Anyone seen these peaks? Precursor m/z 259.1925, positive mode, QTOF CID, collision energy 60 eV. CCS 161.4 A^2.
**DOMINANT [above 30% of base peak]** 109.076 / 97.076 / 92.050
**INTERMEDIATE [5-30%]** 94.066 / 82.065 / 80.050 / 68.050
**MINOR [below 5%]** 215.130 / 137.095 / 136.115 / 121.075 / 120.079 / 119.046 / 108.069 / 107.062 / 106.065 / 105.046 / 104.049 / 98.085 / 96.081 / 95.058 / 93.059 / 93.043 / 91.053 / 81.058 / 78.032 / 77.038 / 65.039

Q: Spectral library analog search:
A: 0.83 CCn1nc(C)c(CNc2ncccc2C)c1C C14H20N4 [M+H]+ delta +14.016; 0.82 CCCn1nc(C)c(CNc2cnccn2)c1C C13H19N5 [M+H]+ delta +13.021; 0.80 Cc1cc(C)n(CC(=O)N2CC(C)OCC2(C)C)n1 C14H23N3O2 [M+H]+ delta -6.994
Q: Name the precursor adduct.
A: [M+H]+
Q: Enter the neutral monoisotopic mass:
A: 258.1844
Q: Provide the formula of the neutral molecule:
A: C15H22N4
Q: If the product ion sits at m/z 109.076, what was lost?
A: C9H14N2
Q: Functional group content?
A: pyridine; pyrazole
Q: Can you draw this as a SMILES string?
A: CCCn1nc(C)c(CNc2ncccc2C)c1C
